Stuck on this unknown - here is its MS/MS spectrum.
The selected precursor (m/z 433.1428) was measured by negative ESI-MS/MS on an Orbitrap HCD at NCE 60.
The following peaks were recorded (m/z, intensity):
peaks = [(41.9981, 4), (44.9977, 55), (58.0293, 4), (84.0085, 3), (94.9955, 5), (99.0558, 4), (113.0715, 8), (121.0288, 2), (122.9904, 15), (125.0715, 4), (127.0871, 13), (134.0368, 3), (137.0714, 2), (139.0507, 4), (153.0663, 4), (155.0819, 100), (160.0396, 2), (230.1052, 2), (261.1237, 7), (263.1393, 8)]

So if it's [M+HCOO]-, the molecule itself is 433.1428 - 44.9982 = 388.1446 Da.
Elemental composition C20H24N2O4S (-2.8 ppm, RDBE 10), picked from 66 formulas within 5 ppm.
Interpreting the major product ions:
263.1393 C14H19N2O3-, loss of C7H6O3S
155.0819 C7H11N2O2-, loss of C14H14O4S
127.0871 C6H11N2O-, loss of C15H14O5S
122.9904 C6H3OS-, loss of C15H22N2O5
113.0715 C5H9N2O-, loss of C16H16O5S
With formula C20H24N2O4S, the structure that explains the spectrum is COc1ccc(C(O)CNC(=O)C2CCCN2C(=O)Cc2cccs2)cc1.
